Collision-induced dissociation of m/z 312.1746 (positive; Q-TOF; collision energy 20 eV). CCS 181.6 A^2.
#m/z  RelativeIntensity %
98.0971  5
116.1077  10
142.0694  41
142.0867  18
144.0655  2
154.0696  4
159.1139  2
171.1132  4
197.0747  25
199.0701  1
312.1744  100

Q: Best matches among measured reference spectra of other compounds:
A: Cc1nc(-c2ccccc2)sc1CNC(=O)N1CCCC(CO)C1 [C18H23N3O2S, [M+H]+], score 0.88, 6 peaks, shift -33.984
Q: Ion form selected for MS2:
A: [M+H]+
Q: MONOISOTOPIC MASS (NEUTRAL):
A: 311.1667
Q: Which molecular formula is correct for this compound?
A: C15H25N3O2S
Q: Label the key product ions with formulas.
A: 197.0747 C9H13N2OS+, 142.0867 C7H12NO2+, 142.0694 C7H12NS+, 116.1077 C6H14NO+, 98.0971 C6H12N+
Q: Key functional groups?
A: alcohol; urea; pyrrolidine; thiazole
Q: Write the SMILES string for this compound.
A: CC(C)Cc1ncc(CNC(=O)N2CCC(C(C)O)C2)s1
